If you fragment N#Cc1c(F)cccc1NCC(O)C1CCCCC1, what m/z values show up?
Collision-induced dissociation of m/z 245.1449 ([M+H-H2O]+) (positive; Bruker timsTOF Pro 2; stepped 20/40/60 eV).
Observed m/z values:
# M/Z,I
163.0673,100
149.0516,61
83.0863,12
245.1457,11
122.0408,9
95.0300,7
146.0407,6
102.0345,5
136.0563,5
116.0499,4
75.0238,4
109.0456,4
CCS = 163.5
